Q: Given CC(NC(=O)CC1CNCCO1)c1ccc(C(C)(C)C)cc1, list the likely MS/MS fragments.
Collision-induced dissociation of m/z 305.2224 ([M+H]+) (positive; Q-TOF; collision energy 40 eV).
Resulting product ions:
- big peaks (over 30%): 146.1096 [C11H14+], 161.1332 [C12H17+]
- mid-size peaks (5 to 30%): 84.0454 [C4H6NO+], 131.0863 [C10H11+]
- small peaks (up to 5%): 105.0709 [C8H9+], 119.0865 [C9H11+], 133.1020 [C10H13+]
